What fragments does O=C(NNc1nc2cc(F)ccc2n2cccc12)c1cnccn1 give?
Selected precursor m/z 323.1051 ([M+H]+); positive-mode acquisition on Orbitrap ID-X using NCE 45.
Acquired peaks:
79.0289 | 5 (C4H3N2+)
81.0446 | 9 (C4H5N2+)
97.0396 | 9
121.0509 | 2 (C5H5N4+)
173.0511 | 100
200.0619 | 67 (C11H7FN3+)
201.0698 | 46
202.0776 | 2 (C11H9FN3+)
216.0809 | 4
243.0679 | 5 (C12H8FN4O+)
278.0841 | 6
305.0950 | 44 (C16H10FN6+)
